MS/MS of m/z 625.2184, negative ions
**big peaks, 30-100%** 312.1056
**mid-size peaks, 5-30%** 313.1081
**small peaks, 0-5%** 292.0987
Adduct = [2M-H]-
Formula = C15H17F2NO4
Fragments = 312.1056 C15H16F2NO4-
Groups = carboxylic acid; amide; benzene ring; aryl fluoride
Smiles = O=C(COc1ccc(F)cc1F)NC1CCC(C(=O)O)CC1
Name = 4-[2-(2,4-difluorophenoxy)acetamido]cyclohexane-1-carboxylic acid
Instrument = Bruker timsTOF Pro 2
Collision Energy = 20 eV
Ccs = 243.3
